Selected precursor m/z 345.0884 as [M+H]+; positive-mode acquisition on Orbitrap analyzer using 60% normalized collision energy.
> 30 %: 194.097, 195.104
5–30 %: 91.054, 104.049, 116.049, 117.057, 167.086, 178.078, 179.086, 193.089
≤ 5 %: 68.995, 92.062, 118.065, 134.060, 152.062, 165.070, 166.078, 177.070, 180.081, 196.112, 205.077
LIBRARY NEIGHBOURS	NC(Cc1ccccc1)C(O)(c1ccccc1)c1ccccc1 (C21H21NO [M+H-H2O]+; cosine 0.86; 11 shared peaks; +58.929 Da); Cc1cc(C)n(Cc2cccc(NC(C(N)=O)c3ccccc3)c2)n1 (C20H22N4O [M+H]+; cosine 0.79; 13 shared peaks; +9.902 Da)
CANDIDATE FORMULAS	C17H19ClF2OS (-0.6 ppm), C15H15F3N2O2S (+1.4 ppm), C14H14F2N2O6 (-2.5 ppm); 54 CHNOPSFCl formulas within 5 ppm
FORMULA	C15H15F3N2O2S
SMILES	NC(c1ccccc1)C(NS(=O)(=O)C(F)(F)F)c1ccccc1
